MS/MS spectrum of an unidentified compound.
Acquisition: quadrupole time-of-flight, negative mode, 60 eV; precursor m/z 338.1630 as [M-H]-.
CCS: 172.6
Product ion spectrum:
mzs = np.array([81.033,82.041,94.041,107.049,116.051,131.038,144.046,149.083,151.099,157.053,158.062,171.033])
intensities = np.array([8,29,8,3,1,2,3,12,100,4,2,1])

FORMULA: C18H21N5O2
SMILES: COc1cccc2[nH]cc(CC(=O)N3CCCC(c4nnc[nH]4)C3)c12
